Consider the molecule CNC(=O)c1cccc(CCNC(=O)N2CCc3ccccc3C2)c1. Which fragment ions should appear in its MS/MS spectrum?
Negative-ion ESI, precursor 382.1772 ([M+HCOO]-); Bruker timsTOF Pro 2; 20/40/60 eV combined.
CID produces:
+++ (over 30%): [203.0823,336.1722]
++ (5 to 30%): [148.0776,174.0539,174.0577,185.0732]
+ (up to 5%): [148.0745]
